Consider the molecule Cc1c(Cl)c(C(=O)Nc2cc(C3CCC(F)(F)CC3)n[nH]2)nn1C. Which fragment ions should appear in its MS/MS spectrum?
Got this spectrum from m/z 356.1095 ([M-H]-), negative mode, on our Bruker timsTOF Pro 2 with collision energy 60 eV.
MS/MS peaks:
dominant, 30-100%:
108.0203 [C4H2N3O-] / 134.0361 [C6H4N3O-] / 184.0520 / 186.0669 [C10H8N3O-] / 206.0737 [C10H9FN3O-]
intermediate, 5-30%:
158.0361
minor, 0-5%:
121.0276
CCS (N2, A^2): 192.4
